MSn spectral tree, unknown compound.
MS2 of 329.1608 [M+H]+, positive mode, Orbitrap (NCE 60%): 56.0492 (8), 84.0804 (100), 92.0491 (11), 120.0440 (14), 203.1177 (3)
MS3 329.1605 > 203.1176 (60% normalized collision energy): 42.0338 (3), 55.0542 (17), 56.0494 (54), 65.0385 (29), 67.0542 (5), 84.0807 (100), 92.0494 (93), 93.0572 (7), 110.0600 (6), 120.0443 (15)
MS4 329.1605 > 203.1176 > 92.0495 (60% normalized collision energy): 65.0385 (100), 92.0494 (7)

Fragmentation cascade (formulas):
C17H21N4O3+ -(C5H6N2O2)-> C12H15N2O+ -(C6H9NO)-> C6H6N+
Formula	C17H20N4O3
Smiles	COc1nccnc1OC1CCCN(C(=O)Cc2cccnc2)C1
